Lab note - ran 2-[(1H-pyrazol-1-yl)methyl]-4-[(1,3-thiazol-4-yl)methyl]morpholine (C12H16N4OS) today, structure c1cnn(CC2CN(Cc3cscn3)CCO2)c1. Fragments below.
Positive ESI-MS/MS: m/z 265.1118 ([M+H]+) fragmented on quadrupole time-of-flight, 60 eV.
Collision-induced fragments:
69.046[70] 70.996[656] 80.050[97] 81.046[219] 84.045[38] 95.061[43] 98.006[1000] 98.061[26] 107.061[202] 112.076[34] 125.071[316]
Collision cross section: 152.4
